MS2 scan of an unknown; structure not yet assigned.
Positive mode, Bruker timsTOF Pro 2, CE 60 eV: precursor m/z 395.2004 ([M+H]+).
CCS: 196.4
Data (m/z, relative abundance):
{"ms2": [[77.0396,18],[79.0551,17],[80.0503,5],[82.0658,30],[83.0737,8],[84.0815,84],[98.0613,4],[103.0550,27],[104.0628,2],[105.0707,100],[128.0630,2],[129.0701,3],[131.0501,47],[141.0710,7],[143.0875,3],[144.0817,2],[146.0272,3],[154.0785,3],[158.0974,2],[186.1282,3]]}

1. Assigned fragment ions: 131.0501 C9H7O+, 105.0707 C8H9+, 103.0550 C8H7+, 84.0815 C5H10N+, 82.0658 C5H8N+
2. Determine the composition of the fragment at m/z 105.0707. C8H9+
3. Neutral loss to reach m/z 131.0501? C11H24N2O3S
4. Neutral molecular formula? C20H30N2O4S
5. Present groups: amide, methoxy, sulfonamide, benzene ring, piperidine
6. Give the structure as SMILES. COCc1cccc(CC(=O)N2CCCC(S(=O)(=O)NC3CCCC3)C2)c1
